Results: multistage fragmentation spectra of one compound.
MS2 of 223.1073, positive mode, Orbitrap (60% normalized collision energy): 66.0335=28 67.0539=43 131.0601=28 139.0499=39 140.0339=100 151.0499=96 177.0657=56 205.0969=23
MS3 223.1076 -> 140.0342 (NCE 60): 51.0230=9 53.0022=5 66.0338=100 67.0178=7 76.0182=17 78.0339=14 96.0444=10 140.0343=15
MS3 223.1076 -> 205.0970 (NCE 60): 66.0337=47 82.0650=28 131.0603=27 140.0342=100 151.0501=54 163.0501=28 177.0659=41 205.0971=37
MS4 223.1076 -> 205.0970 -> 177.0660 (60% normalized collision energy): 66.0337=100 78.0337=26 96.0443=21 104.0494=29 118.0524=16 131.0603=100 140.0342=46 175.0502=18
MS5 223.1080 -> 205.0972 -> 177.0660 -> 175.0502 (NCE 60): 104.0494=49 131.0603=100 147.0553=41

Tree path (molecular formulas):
C11H15N2O3+ -(H2O)-> C11H13N2O2+ -(C2H4)-> C9H9N2O2+ -(H2)-> C9H7N2O2+
1. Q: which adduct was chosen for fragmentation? [M+H]+
2. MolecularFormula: C11H14N2O3
3. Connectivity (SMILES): O=C(O)c1ccnc(N2CCCC2CO)c1
